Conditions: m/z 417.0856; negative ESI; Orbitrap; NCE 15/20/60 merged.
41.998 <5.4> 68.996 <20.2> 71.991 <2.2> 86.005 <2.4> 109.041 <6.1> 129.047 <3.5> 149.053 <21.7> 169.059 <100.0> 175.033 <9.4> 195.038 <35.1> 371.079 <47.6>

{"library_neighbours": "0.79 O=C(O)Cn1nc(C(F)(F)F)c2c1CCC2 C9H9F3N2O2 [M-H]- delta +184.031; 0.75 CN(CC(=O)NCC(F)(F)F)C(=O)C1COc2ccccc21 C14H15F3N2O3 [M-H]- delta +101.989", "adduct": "[M+HCOO]-", "candidate_formulas": "C9H14F6N4O5 (+1.5 ppm), C14H18Cl2N6O2 (+1.5 ppm), C15H15F3N4O2S (+1.7 ppm), C13H22Cl2F4O3 (-2.2 ppm); 72 CHNOPSFCl formulas within 5 ppm", "formula": "C15H15F3N4O2S", "fragments": "371.079 C15H14F3N4O2S-; 169.059 C5H8F3N2O-; 149.053 C5H7F2N2O-", "diagnostic_ions": "41.998 = cyanate", "groups": "amide; urea; benzene ring; trifluoromethyl", "smiles": "CC(NC(=O)Nc1csnc1-c1ccccc1)C(=O)NCC(F)(F)F"}
